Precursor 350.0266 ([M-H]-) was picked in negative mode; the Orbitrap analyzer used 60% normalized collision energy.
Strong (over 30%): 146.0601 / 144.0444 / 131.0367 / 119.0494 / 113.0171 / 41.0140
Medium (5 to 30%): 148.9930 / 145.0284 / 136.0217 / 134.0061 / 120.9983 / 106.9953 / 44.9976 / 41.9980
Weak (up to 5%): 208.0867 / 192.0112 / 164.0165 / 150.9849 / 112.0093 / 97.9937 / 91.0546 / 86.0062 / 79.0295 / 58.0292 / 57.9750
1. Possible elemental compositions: C17H10ClN5S (-1.9 ppm), C15H14NO5PS (+2.4 ppm), C14H13N3O4S2 (-2.5 ppm), C10H6F5N7S (+3.8 ppm), C17H7ClFN5O (+4.4 ppm); 58 CHNOPSFCl formulas within 5 ppm
2. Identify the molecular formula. C14H13N3O4S2
3. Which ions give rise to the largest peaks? 148.9930 C7H3NOS-; 146.0601 C9H8NO-; 131.0367 C8H5NO-; 119.0494 C8H7O-; 113.0171 C4H5N2S-
4. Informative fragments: 41.9980 = cyanate
5. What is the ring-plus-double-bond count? 10
6. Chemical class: Organoheterocyclic compounds / Benzothiazines
7. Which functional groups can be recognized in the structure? amide, sulfonamide, benzene ring, thiazole
8. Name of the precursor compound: meloxicam
9. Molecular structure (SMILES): Cc1cnc(NC(=O)C2=C(O)c3ccccc3S(=O)(=O)N2C)s1
